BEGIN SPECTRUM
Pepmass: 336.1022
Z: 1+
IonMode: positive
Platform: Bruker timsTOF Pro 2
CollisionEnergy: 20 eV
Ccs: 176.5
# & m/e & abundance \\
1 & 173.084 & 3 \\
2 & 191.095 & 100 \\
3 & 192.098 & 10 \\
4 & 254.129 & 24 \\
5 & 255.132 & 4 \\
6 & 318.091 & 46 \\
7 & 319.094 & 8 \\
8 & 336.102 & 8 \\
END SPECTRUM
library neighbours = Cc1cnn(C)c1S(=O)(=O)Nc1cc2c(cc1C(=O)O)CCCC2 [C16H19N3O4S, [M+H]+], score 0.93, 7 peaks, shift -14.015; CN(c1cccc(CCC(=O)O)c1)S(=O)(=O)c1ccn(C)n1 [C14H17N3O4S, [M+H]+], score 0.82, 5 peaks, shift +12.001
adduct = [M+H]+
neutral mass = 335.0940
candidate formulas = C15H14F5NO2 (+1.4 ppm), C12H24ClF2NOS2 (-2.0 ppm), C15H17N3O4S (+2.8 ppm), C10H18ClN7O2S (+5.4 ppm); 78 CHNOPSFCl formulas within 10 ppm
formula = C15H17N3O4S
smiles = Cn1nccc1S(=O)(=O)Nc1cc2c(cc1C(=O)O)CCCC2
name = 3-(1-methyl-1H-pyrazole-5-sulfonamido)-5,6,7,8-tetrahydronaphthalene-2-carboxylic acid
